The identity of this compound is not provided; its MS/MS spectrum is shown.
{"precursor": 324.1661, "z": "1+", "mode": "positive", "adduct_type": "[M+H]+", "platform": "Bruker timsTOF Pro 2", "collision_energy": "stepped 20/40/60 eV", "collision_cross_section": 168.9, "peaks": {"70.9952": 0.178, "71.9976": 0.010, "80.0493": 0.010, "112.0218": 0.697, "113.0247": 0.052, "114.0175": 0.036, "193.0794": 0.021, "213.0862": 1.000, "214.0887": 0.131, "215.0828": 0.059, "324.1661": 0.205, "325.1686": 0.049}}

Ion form [M+H]+; neutral M computed as 324.1661 - 1.0073 = 323.1588.
Candidate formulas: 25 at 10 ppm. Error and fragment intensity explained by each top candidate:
C12H23F2N5OS -1.0 ppm, 91%
C15H22FN5S +2.6 ppm, 96%
C13H24F2N3O2P +4.3 ppm, 93%
C12H20F3N5O2 +5.9 ppm, 89%
best_formula=C15H22FN5S ppm_error=+2.6 rdbe=7
Fragment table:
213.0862 C10H14FN2S+, loss of C5H9N3
112.0218 C5H6NS+, loss of C10H17FN4
Interpreted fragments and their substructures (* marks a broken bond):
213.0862 *CC1CC(F)CN1Cc1csc(C)n1
112.0218 *Cc1csc(C)n1
Structure: [nH]1ccc(CN(C)CC2CC(F)CN2Cc2csc(C)n2)n1 (C15H22FN5S).
